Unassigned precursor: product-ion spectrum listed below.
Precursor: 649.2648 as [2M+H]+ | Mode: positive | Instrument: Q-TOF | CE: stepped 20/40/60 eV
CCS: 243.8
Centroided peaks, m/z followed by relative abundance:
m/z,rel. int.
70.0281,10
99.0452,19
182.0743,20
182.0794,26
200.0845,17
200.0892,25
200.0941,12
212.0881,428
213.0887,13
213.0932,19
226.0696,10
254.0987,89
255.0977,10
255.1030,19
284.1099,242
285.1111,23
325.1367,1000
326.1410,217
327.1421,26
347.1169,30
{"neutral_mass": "324.1285", "fragments": "254.0987 C13H14F2NO2+; 212.0881 C11H12F2NO+", "formula": "C16H18F2N2O3", "smiles": "C1(c2ccc(F)c(F)c2)CN(C(=O)C2CN(C(C)=O)C2)CCO1"}
